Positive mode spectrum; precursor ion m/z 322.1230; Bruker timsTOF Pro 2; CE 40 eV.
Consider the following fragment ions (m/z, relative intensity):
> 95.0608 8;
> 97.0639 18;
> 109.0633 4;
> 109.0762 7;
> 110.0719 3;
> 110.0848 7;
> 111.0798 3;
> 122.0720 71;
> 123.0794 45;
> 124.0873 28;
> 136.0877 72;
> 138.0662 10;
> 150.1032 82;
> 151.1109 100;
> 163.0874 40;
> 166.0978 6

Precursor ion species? [M+H]+. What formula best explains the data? C15H19N3O3S. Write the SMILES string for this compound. COc1cccc(S(=O)(=O)Cc2nnc(C3CCC3)n2C)c1.
